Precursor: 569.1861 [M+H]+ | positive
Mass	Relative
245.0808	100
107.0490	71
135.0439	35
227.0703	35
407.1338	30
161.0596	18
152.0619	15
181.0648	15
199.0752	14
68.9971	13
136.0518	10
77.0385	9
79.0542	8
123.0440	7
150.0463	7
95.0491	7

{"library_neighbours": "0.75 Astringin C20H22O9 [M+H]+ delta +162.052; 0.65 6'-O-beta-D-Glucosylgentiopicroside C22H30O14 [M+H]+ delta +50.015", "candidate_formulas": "C26H32O14 (-0.7 ppm), C16H34Cl2N8O10 (+2.3 ppm), C34H33ClN2S2 (+2.6 ppm), C26H28F4N4O4S (+3.7 ppm); 342 CHNOPSFCl formulas within 5 ppm", "formula": "C26H32O14", "fragments": "407.1338 C20H23O9+; 245.0808 C14H13O4+; 227.0703 C14H11O3+; 199.0752 C13H11O2+; 181.0648 C13H9O+; 161.0596 C10H9O2+; 135.0439 C8H7O2+; 107.0490 C7H7O+", "class": "Stilbene glycosides", "np_class": "Shikimates and Phenylpropanoids / Stilbenoids", "name": "Mulberroside A", "smiles": "OCC1OC(Oc2cc(O)cc(C=Cc3ccc(OC4OC(CO)C(O)C(O)C4O)cc3O)c2)C(O)C(O)C1O", "instrument": "Orbitrap ID-X, MSn scans merged into one pseudo-MS2", "collision_energy": "NCE 15/20/40/60 merged"}
